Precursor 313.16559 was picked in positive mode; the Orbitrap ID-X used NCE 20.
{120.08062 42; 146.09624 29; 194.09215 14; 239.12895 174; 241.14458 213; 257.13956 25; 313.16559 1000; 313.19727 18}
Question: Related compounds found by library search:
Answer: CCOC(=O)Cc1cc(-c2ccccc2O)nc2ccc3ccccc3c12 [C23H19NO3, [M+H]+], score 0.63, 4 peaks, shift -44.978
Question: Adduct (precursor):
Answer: [M+H]+
Question: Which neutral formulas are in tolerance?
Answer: C17H20N4O2 (-1.0 ppm), C12H20F4N4O (+3.2 ppm), C11H26Cl2N6 (-4.1 ppm), C14H21FN4O3 (-4.7 ppm); 17 CHNOPSFCl formulas within 5 ppm
Question: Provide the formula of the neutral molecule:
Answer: C17H20N4O2
Question: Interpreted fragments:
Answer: 241.14458 C14H17N4+; 239.12895 C14H15N4+; 120.08062 C8H10N+
Question: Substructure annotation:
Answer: ester; pyridine; piperidine; pyrimidine
Question: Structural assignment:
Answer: CCOC(=O)c1nccc(N2CCCC(c3ccncc3)C2)n1
